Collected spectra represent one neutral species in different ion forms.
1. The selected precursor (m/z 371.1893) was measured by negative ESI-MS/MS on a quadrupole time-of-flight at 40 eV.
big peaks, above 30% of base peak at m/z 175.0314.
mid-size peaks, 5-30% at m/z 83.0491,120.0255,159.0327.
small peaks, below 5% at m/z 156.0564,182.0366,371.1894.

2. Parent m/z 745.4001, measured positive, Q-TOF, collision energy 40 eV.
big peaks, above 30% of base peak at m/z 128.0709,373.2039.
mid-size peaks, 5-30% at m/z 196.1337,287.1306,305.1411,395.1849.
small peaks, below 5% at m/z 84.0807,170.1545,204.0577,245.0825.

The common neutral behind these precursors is 372.1966 from 371.1893 as [M-H]-, 372.1964 from 745.4001 as [2M+H]+.
- Candidate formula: C20H25FN4O2
- MS2 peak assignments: from the [2M+H]+ precursor, 373.2039 C20H26FN4O2+, 305.1411 C15H18FN4O2+, 287.1306 C15H16FN4O+, 196.1337 C11H18NO2+, 128.0709 C6H10NO2+
- Annotation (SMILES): O=C(Nc1cnn(-c2ccccc2F)c1)N1CCC(OC2CCCC2)CC1
- Which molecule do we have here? 4-(cyclopentyloxy)-N-[1-(2-fluorophenyl)-1H-pyrazol-4-yl]piperidine-1-carboxamide
